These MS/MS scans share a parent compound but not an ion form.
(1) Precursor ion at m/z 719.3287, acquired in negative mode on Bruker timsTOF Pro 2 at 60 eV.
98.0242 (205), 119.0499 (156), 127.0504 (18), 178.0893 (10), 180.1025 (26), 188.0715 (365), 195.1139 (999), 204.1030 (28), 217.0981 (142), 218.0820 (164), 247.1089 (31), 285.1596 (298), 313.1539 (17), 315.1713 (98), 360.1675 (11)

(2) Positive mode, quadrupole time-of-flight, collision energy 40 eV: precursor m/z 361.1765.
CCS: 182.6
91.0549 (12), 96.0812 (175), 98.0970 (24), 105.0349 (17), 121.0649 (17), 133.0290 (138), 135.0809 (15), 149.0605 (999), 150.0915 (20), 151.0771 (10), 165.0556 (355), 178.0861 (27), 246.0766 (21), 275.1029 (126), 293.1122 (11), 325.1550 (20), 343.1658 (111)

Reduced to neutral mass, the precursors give 360.1680 from 719.3287 as [2M-H]-; 360.1692 from 361.1765 as [M+H]+.
FORMULA: C19H24N2O5
FRAGMENTS: from the [2M-H]- precursor, 285.1596 C17H21N2O2-; 218.0820 C12H12NO3-; 195.1139 C10H15N2O2-; 188.0715 C11H10NO2-; 98.0242 C4H4NO2-
NAME: 5-{[(1-cyclopentyl-5-oxopyrrolidin-3-yl)formamido]methyl}-2-methoxybenzoic acid
SMILES: C1(=O)CC(C(=O)NCc2ccc(OC)c(C(=O)O)c2)CN1C1CCCC1
